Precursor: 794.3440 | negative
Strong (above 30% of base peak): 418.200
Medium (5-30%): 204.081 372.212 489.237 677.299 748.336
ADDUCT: [M+HCOO]-
FORMULA: C39H51N5O8S
NEUTRAL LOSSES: CH2O2 (formic acid from the adduct) to 748.336
NAME: DBCO-PEG4-Biotin
SMILES: N1C(=O)NC2CSC(CCCCC(=O)NCCOCCOCCOCCOCCC(=O)NCCC(=O)N3Cc4ccccc4C#Cc4ccccc43)C12
INSTRUMENT: Orbitrap ID-X
COLLISION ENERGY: merged NCE 15/20/60
